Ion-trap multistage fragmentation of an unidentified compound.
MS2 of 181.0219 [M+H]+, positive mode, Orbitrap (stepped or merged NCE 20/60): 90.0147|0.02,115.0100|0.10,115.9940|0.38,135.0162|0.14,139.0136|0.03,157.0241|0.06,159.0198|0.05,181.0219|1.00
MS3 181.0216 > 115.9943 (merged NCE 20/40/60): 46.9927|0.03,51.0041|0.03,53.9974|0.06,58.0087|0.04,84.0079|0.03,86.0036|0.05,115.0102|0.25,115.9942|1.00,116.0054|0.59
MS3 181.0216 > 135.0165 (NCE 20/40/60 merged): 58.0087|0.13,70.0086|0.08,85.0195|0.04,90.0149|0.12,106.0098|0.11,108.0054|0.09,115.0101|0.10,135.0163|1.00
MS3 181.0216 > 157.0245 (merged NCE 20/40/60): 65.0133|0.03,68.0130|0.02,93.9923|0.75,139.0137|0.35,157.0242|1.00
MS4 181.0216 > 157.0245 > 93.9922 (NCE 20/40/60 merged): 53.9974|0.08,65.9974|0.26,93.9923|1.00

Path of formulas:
C5H4F3N2O2+ -(CH2O2)-> C4H2F3N2+
FORMULA	C5H3F3N2O2
SMILES	O=C(O)c1nc[nH]c1C(F)(F)F
